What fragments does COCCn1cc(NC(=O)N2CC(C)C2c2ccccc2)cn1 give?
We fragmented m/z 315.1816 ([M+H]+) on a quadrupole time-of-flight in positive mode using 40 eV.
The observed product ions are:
mz	RelativeIntensity	ion
168.078	100	C7H10N3O2+
136.052	91	C6H6N3O+
110.038	4
109.041	14	C5H5N2O+
108.056	5	C5H6N3+
93.046	4	C5H5N2+
91.055	4	C7H7+
81.046	7	C4H5N2+
CCS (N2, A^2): 181.2
